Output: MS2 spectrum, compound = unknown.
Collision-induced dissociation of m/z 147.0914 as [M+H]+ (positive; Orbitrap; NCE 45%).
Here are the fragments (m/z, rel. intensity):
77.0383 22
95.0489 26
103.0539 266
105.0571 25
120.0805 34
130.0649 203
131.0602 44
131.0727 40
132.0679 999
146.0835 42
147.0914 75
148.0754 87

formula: C9H10N2
smiles: Cc1cc2cc(N)ccc2[nH]1
name: 5-Amino-2-methylindole
